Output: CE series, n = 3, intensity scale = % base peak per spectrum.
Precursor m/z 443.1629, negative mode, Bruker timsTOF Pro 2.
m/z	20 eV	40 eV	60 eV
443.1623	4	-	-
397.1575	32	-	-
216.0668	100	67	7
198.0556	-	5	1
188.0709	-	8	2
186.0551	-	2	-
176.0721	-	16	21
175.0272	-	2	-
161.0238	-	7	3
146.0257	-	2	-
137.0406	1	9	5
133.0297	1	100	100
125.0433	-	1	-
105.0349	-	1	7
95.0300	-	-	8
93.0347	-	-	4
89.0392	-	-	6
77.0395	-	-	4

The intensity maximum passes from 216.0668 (C12H10NO3-) at low energy to 133.0297 (C8H5O2-) at high energy.
Q: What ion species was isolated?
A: [M+HCOO]-
Q: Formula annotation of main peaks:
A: 397.1575 C22H22FN2O4-; 216.0668 C12H10NO3-; 176.0721 C10H10NO2-; 133.0297 C8H5O2-
Q: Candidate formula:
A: C22H23FN2O4
Q: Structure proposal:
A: O=C(NC1CC1)c1cccc(OCC(=O)N2CCOC(c3ccc(F)cc3)C2)c1
